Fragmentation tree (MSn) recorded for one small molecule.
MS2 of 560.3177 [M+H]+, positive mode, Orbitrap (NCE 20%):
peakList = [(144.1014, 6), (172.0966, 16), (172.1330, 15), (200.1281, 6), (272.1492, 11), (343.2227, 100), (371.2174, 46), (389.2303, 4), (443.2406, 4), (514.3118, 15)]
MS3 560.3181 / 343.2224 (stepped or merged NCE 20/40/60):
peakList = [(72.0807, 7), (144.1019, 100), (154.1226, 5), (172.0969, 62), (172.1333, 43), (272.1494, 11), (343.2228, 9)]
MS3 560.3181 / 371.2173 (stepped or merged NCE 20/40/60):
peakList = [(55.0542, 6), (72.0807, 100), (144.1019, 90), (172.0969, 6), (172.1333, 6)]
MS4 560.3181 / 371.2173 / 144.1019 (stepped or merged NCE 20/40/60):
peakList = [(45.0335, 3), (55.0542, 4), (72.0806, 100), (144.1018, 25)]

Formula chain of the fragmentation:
C26H46N3O10+, minus C9H15NO5 gives C17H31N2O5+
C26H46N3O10+, minus C8H15NO4 gives C18H31N2O6+, minus C11H17NO4 gives C7H14NO2+
Q: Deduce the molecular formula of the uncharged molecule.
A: C26H45N3O10
Q: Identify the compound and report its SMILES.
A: C(=O)(NC(C(=O)OC(C(=O)NC(C(=O)OC(C)C(=O)NC(C(=O)O)C(C)C)C(C)C)C(C)C)C(C)C)C(C)O
